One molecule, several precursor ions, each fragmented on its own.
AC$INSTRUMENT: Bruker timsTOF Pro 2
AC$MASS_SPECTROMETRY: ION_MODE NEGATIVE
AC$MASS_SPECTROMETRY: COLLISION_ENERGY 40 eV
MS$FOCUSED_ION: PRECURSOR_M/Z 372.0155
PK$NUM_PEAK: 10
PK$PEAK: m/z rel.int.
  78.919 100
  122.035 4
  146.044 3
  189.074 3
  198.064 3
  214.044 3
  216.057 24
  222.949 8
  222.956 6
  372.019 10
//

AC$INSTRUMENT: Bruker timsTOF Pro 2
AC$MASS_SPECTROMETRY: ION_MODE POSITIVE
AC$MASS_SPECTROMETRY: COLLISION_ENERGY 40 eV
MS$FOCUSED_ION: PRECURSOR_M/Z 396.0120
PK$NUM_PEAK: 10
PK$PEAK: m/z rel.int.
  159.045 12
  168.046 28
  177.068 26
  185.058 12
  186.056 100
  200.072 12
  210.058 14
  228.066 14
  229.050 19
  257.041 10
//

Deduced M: 373.0228 from 372.0155 as [M-H]-, 373.0228 from 396.0120 as [M+Na]+.
{"formula": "C17H13BrFN3O", "fragments": "from the [M+Na]+ precursor, 200.072 C10H10FN2Na+, 186.056 C9H8FN2Na+, 185.058 C10H7N3O+", "smiles": "Cc1cc(NC(=O)c2cccc(Br)c2)nn1-c1cccc(F)c1"}
